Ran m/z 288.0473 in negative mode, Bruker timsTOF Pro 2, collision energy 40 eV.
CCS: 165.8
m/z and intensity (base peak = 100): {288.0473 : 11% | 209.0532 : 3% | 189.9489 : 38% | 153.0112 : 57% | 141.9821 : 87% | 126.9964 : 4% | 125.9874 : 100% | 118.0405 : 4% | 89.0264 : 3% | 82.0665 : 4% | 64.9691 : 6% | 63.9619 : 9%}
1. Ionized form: [M-H]-
2. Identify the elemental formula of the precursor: C12H15ClNO3S-
3. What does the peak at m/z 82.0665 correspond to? C5H8N-
4. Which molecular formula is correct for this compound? C12H16ClNO3S
5. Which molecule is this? 4-chloro-N-cyclopentyl-3-methoxybenzene-1-sulfonamide
6. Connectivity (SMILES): COc1cc(S(=O)(=O)NC2CCCC2)ccc1Cl
